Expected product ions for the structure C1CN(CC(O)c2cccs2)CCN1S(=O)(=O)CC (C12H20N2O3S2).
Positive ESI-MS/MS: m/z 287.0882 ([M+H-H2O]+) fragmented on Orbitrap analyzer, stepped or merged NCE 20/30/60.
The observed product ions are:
strong (>30%): 194.0872 [C10H14N2S+] 287.0885 [C12H19N2O2S2+] 152.0527 [C8H10NS+]
medium (5-30%): 97.0757 [C5H9N2+] 97.0103 [C5H5S+] 118.0649 161.1072 111.0261 [C6H7S+]
weak (<5%): 70.9947 119.0727 70.0649 [C4H8N+] 121.0758
